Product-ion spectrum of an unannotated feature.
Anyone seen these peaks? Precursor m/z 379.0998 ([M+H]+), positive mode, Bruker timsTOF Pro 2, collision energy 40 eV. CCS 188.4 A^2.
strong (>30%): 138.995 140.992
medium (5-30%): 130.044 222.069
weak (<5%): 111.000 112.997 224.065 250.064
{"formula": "C17H19ClN4O2S", "smiles": "CCc1nnc(NC(=O)C2CCCN(C(=O)c3ccc(Cl)cc3)C2)s1", "name": "1-(4-chlorobenzoyl)-N-(5-ethyl-1,3,4-thiadiazol-2-yl)piperidine-3-carboxamide"}
